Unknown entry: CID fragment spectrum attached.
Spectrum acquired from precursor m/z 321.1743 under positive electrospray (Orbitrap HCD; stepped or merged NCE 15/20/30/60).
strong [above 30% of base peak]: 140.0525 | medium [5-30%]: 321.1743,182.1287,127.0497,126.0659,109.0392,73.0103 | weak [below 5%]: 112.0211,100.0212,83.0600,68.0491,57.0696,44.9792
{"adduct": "[M+H]+", "formula": "C16H24N4OS", "groups": "amide, pyrazole, thiazole", "smiles": "Cc1csc(C(C)(C)NC(=O)c2cc(C)n(C(C)(C)C)n2)n1", "name": "1-tert-butyl-5-methyl-N-[2-(4-methyl-1,3-thiazol-2-yl)propan-2-yl]-1H-pyrazole-3-carboxamide"}
